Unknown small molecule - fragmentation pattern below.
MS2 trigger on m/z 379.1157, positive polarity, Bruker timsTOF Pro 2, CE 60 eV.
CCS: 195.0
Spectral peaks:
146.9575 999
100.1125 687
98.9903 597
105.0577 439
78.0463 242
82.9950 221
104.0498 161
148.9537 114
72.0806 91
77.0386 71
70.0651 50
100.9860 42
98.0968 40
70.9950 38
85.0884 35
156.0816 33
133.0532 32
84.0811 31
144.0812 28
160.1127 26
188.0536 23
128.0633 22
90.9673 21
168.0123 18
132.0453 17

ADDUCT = [M+H]+
NEUTRAL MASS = 378.1072
FRAGMENTS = 146.9575 C4H3O2S2+; 105.0577 C7H7N+; 100.1125 C6H14N+
FORMULA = C18H22N2O3S2
SMILES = C(=O)(Cc1ccc(NS(=O)(=O)c2cccs2)cc1)N(CC)CC(=C)C
NAME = N-ethyl-N-(2-methylprop-2-en-1-yl)-2-[4-(thiophene-2-sulfonamido)phenyl]acetamide
